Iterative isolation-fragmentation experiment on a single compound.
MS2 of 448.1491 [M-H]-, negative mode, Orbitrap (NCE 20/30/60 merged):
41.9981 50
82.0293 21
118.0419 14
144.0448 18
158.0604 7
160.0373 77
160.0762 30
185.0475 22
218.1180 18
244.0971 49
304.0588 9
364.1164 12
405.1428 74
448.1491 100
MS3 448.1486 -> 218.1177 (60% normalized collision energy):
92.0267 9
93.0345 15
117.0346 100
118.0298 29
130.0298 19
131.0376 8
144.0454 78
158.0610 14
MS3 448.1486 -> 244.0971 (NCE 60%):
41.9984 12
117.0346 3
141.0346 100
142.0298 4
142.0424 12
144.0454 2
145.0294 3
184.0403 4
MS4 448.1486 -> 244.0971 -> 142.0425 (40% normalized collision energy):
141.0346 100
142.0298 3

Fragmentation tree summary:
C22H21F3N3O4- -(C9H5F3N2O2)-> C13H16NO2-
C22H21F3N3O4- -(C8H7F3N2O)-> C14H14NO3- -(C4H8NO2)-> C10H6O-
- what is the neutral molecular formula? C22H22F3N3O4
- Structure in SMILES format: COCCOc1ccc(C2NC(=O)NC(C)=C2C(=O)Nc2ccccc2C(F)(F)F)cc1
